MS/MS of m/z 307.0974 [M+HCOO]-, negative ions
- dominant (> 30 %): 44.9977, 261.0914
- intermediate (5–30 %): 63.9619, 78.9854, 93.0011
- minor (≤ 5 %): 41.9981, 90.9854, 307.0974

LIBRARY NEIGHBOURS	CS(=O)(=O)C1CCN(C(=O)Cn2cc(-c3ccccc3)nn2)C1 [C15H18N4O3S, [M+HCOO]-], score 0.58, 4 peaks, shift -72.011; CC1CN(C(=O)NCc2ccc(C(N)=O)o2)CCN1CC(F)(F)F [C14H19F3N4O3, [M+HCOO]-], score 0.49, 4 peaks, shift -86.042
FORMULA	C10H18N2O4S
NEUTRAL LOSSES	CH2O2 (formic acid from the adduct) to 261.0914
GROUPS	sulfone, urea, morpholine
SMILES	O=C(NC1CCCS(=O)(=O)C1)N1CCOCC1
INSTRUMENT	Orbitrap ID-X
COLLISION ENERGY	merged NCE 15/20/60
